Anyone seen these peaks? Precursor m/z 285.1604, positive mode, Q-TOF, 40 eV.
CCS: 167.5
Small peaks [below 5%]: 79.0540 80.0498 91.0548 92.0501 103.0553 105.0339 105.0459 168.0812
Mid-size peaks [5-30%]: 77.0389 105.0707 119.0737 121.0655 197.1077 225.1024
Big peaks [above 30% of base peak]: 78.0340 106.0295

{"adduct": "[M+H]+", "diagnostic_ions": "91.0548 = benzyl/tropylium, 77.0389 = phenyl", "formula": "C17H20N2O2", "smiles": "CC(C)OCc1cccc(CNC(=O)c2ccncc2)c1", "name": "N-({3-[(propan-2-yloxy)methyl]phenyl}methyl)pyridine-4-carboxamide"}
